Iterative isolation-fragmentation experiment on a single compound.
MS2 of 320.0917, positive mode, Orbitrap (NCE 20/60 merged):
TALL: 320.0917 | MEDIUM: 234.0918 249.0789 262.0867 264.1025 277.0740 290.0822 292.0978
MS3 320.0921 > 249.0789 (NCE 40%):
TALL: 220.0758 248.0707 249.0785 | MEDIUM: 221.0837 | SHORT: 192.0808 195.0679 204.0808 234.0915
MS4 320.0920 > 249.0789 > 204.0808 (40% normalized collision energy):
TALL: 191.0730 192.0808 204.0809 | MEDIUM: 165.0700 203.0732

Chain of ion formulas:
C19H14NO4+ -(C3H3O2)-> C16H11NO2+ -(CHO2)-> C15H10N+
Which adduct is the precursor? [M]+. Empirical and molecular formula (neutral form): C19H14NO4+. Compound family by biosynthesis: Alkaloids; Tyrosine alkaloids; Protoberberine alkaloids. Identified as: Coptisine. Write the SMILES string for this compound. c1c2c(cc3c1OCO3)-c1cc3ccc4c(c3c[n+]1CC2)OCO4.
